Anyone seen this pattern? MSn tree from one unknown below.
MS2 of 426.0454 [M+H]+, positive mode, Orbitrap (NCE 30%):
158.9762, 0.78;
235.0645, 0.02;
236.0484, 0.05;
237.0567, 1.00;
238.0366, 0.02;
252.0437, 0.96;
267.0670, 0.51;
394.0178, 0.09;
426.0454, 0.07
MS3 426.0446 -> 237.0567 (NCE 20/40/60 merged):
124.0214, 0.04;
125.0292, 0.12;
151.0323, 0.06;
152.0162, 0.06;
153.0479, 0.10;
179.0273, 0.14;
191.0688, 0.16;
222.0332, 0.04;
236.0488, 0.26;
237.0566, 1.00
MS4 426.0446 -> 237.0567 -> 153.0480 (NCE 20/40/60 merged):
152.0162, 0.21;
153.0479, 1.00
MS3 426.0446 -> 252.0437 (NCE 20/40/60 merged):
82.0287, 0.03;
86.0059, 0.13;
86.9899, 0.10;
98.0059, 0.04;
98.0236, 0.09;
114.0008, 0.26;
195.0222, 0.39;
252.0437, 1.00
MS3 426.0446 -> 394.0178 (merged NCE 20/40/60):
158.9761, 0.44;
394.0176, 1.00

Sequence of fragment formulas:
C18H18Cl2N3O3S+ -(C8H8Cl2)-> C10H10N3O3S+
C18H18Cl2N3O3S+ -(CH4O)-> C17H14Cl2N3O2S+
Q: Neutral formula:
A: C18H17Cl2N3O3S
Q: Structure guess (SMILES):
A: COCc1cnc2c(c1SCc1ccc(Cl)cc1Cl)c(=O)n(C)c(=O)n2C
